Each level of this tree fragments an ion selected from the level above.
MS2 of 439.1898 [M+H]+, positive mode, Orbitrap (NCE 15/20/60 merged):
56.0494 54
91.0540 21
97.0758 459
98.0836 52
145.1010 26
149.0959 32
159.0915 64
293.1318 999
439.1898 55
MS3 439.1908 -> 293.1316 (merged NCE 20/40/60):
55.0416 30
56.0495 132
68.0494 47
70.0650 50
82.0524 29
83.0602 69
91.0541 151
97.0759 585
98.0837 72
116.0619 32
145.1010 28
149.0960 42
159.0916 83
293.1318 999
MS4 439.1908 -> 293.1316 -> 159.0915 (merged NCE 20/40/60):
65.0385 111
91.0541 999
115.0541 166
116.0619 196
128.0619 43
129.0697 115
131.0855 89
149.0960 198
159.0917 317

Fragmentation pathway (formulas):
C22H27N6O2S+ -(C7H6N4)-> C15H21N2O2S+
Anyone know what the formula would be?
C22H26N6O2S
What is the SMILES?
O=S(=O)(c1ccc2c(c1)CCCC2)N1CCN(Cc2nnnn2-c2ccccc2)CC1
